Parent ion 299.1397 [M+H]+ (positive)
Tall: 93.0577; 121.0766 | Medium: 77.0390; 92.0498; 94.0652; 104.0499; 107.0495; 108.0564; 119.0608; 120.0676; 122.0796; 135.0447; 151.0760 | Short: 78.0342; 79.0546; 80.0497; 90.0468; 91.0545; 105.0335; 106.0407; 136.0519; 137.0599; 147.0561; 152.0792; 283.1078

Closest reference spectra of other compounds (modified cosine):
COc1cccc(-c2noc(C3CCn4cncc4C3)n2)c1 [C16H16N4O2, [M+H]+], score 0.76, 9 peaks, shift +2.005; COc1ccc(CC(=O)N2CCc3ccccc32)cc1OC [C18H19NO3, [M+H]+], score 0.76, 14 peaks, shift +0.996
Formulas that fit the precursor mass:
C11H24Cl2N4O (-1.0 ppm), C8H20FN6O3P (+1.9 ppm), C17H18N2O3 (+2.3 ppm), C14H22ClF3O (+4.3 ppm), C15H15FN6 (-6.0 ppm); 33 CHNOPSFCl formulas within 10 ppm
Molecular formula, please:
C17H18N2O3
Fragment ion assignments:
121.0766 C7H9N2+, 119.0608 C7H7N2+, 107.0495 C7H7O+, 94.0652 C6H8N+, 93.0577 C6H7N+
Which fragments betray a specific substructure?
107.0495 = hydroxybenzyl, 91.0545 = benzyl/tropylium, 77.0390 = phenyl
SMILES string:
COc1ccc(CC(=O)N2CCc3ccncc32)cc1OC
What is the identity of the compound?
2-(3,4-dimethoxyphenyl)-1-{1H,2H,3H-pyrrolo[2,3-c]pyridin-1-yl}ethan-1-one
Instrument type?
Bruker timsTOF Pro 2
Energy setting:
60 eV
Collision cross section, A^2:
176.0
